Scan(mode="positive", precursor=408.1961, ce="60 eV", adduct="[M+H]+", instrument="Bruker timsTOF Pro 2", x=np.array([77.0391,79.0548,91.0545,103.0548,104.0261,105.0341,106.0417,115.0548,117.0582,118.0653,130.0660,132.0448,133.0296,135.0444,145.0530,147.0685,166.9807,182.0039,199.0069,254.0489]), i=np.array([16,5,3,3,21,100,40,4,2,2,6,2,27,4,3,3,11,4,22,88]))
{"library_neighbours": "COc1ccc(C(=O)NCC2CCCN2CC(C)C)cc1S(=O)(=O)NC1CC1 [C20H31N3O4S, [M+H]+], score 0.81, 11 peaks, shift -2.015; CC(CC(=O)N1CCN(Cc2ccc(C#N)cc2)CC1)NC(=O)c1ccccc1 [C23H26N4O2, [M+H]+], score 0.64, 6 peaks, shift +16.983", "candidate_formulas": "C17H27F6NO3 (-1.7 ppm), C20H29N3O4S (+2.3 ppm), C20H29F4NOS (-4.4 ppm), C17H31ClFN5OS (-8.3 ppm); 100 CHNOPSFCl formulas within 10 ppm", "formula": "C20H29N3O4S", "fragments": "254.0489 C11H12NO4S+, 133.0296 C8H5O2+, 105.0341 C7H5O+", "smiles": "C1CN(C(=O)c2ccc(OC)c(S(=O)(=O)NC3CC3)c2)CCC12CCCN2C"}
